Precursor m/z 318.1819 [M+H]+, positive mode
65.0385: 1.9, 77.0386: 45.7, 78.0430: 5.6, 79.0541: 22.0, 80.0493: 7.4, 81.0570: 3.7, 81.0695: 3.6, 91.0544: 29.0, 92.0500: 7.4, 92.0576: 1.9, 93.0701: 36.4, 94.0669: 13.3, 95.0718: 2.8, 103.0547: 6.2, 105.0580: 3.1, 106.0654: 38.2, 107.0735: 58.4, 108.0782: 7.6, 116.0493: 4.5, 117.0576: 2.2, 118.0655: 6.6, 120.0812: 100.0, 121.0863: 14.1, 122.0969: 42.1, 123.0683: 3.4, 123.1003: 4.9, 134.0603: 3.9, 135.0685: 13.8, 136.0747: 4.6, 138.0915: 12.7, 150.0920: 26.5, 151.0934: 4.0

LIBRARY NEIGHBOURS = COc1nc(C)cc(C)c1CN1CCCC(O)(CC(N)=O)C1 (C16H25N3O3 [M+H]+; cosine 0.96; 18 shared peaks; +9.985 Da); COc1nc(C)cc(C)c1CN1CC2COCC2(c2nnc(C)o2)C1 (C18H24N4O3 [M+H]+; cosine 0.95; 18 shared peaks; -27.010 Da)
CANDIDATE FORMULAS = C17H23N3O3 (+2.2 ppm), C16H28ClNO3 (-3.6 ppm), C12H23F4N3O2 (+6.3 ppm); 22 CHNOPSFCl formulas within 10 ppm
FORMULA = C17H23N3O3
PRECURSOR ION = C17H24N3O3+
SMILES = COc1nc(C)cc(C)c1CNC(=O)C1CC(=O)N(C2CC2)C1
INSTRUMENT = Bruker timsTOF Pro 2
COLLISION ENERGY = 60 eV
CCS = 165.9
